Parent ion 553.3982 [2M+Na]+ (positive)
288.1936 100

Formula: C16H27NO2
Instrument: Bruker timsTOF Pro 2
Collision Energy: 20/40/60 eV combined
Ccs: 255.7
